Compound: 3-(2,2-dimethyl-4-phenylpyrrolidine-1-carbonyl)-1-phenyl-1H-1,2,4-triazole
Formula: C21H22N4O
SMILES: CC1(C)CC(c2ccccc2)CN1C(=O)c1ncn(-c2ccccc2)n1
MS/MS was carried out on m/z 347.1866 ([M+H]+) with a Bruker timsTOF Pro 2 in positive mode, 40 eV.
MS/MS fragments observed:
major, > 30 %	117.0703 [C9H9+], 172.0512 [C9H6N3O+]
moderate, 5–30 %	91.0545 [C7H7+], 190.0617
minor, ≤ 5 %	115.0549 [C9H7+], 131.0861 [C10H11+], 159.1177 [C12H15+], 189.0779 [C9H9N4O+], 273.1141 [C17H13N4+], 291.1244 [C17H15N4O+]
CCS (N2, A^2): 187.7
